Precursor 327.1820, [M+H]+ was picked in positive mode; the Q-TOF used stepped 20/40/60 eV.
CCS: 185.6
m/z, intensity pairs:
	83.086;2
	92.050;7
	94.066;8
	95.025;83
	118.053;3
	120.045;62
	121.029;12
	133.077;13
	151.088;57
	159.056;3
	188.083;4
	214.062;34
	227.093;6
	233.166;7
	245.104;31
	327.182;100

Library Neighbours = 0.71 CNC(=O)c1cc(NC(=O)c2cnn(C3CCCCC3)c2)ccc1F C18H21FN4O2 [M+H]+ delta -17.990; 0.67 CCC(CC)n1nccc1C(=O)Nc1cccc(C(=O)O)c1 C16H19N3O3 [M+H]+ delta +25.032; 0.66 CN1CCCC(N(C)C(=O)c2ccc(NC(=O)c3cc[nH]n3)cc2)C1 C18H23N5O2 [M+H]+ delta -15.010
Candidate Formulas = C18H22N4O2 (+1.4 ppm), C10H26N6O4S (+3.4 ppm), C11H19FN10O (+6.1 ppm), C15H26N4O2S (-9.0 ppm); 34 CHNOPSFCl formulas within 10 ppm
Formula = C18H22N4O2
Fragments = 151.088 C8H11N2O+, 120.045 C7H6NO+, 95.025 C4H3N2O+
Smiles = CN(C(=O)c1ccc(NC(=O)c2cc[nH]n2)cc1)C1CCCCC1
Name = N-{4-[cyclohexyl(methyl)carbamoyl]phenyl}-1H-pyrazole-3-carboxamide
